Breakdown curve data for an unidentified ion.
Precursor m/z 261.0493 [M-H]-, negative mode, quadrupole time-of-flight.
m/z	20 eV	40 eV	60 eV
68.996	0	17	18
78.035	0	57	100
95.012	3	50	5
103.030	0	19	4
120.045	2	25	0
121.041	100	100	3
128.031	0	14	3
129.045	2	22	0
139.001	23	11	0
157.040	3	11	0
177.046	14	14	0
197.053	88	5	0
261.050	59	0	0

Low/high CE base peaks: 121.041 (C6H5N2O-) / 78.035 (C5H4N-).
Annotate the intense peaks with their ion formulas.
197.053 C9H7F2N2O-; 177.046 C9H6FN2O-; 157.040 C9H5N2O-; 139.001 C4H2F3O2-; 129.045 C8H5N2-; 121.041 C6H5N2O-; 120.045 C7H6NO-; 103.030 C6H3N2-
Which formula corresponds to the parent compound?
C10H9F3N2O3
Top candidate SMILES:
C(=O)(NC(CC(=O)O)C(F)(F)F)c1ccncc1
